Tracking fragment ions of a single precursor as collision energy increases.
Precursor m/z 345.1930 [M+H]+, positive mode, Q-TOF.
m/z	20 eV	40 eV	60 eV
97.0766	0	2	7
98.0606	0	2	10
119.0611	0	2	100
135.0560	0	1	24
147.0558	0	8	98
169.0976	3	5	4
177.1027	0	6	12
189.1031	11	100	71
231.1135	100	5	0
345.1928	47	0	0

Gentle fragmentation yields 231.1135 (C13H15N2O2+) as the main ion, while stronger fragmentation makes 119.0611 (C7H7N2+) the main ion.
- Which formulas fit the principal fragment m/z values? 231.1135 C13H15N2O2+; 189.1031 C11H13N2O+; 177.1027 C10H13N2O+; 147.0558 C8H7N2O+; 135.0560 C7H7N2O+; 119.0611 C7H7N2+
- What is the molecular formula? C18H24N4O3
- Propose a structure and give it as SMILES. CCCn1c(=O)n(CCC(=O)N2CCNC(=O)CC2)c2ccccc21
